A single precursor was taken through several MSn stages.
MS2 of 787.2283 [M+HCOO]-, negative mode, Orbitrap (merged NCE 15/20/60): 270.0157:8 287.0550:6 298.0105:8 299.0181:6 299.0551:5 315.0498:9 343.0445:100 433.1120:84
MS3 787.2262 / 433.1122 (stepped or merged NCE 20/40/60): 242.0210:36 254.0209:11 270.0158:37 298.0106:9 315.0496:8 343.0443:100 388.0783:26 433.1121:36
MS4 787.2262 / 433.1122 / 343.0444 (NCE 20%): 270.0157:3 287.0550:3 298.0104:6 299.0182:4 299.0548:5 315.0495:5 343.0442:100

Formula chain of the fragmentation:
C34H43O21-, minus C13H22O11 gives C21H21O10-, minus C4H10O2 gives C17H11O8-
formula: C33H42O19
smiles: CC1OC(OCC2OC(Oc3c(-c4ccc(OCCO)c(OCCO)c4)oc4cc(OCCO)cc(O)c4c3=O)C(O)C(O)C2O)C(O)C(O)C1O
name: Troxerutin
